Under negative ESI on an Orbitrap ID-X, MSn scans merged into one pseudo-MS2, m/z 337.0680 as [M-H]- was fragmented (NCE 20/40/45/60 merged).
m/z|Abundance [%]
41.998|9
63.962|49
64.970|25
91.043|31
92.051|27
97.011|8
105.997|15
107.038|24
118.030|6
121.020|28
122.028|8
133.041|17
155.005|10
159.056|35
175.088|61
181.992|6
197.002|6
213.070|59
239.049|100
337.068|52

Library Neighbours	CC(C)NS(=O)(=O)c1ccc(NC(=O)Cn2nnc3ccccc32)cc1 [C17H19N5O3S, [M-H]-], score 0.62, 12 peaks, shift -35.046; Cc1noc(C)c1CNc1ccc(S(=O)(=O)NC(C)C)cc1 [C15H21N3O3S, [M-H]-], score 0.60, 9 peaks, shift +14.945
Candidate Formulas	C10H19ClN6OS2 (+0.7 ppm), C15H18N2O3S2 (-1.8 ppm), C7H11F5N6O4 (-2.7 ppm), C9H15ClN6O6 (+3.3 ppm); 54 CHNOPSFCl formulas within 5 ppm
Formula	C15H18N2O3S2
Fragments	239.049 C10H11N2O3S-; 213.070 C9H13N2O2S-; 121.020 C3H7NO2S-; 91.043 C6H5N-; 63.962 O2S-
Smiles	CC(C)NS(=O)(=O)c1ccc(NC(=O)Cc2cccs2)cc1
